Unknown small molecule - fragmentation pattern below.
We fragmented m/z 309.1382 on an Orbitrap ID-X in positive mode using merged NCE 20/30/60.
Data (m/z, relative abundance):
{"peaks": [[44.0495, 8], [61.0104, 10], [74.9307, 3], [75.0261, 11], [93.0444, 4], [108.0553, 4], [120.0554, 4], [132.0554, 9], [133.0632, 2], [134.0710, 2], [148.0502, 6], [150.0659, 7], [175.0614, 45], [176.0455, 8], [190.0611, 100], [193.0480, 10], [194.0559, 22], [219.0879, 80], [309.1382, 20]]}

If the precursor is [M+H]+, then M = 309.1382 - 1.0073 = 308.1309 Da.
5 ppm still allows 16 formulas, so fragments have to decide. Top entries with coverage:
C14H20N4O2S +0.7 ppm, 66%
C11H21FN4O3S -3.0 ppm, 35%
C9H20F4N4OS +5.0 ppm, 32%
Fragment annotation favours C14H20N4O2S, with a +0.7 ppm error and RDBE of 7.
MS2 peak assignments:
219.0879 C10H11N4O2+, loss of C4H10S
190.0611 C9H8N3O2+, loss of C5H13NS
176.0455 C8H6N3O2+, loss of C6H15NS
175.0614 C8H7N4O+, loss of C6H14OS
150.0659 C7H8N3O+, loss of C7H13NOS
132.0554 C7H6N3+, loss of C7H15NO2S
75.0261 C3H7S+, loss of C11H14N4O2
61.0104 C2H5S+, loss of C12H16N4O2
44.0495 C2H6N+, loss of C12H15N3O2S
Verdict: C(CSC(C)C)NC(=O)c1cnc2c(cnn2C)c1OC (formula C14H20N4O2S).
